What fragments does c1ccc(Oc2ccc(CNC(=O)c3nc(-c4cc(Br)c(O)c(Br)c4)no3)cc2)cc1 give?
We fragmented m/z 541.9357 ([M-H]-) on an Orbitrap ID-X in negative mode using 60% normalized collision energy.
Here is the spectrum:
78.9187:86[Br-] 119.0249:2 180.9405:5 207.9272:5[C7HBrN2O-] 287.8530:100 288.8609:15[C7H3Br2N2O-]
